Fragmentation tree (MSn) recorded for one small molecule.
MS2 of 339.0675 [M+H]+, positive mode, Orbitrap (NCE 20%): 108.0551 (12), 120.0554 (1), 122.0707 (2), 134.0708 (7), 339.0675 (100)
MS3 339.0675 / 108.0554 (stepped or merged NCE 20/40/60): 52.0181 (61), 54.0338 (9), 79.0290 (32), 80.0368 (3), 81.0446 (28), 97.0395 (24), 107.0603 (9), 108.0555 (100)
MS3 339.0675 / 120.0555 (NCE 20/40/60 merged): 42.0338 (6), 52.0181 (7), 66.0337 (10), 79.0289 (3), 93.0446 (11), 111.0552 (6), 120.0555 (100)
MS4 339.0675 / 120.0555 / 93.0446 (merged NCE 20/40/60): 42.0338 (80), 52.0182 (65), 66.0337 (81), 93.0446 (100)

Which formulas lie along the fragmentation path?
C14H16ClN4O2S+, minus C9H10ClNO2S gives C5H6N3+
C14H16ClN4O2S+, minus C8H10ClNO2S gives C6H6N3+, minus CHN gives C5H5N2+
Which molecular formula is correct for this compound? C14H15ClN4O2S. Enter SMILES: Cc1ccc(S(=O)(=O)NC2CN(c3cnccn3)C2)cc1Cl.
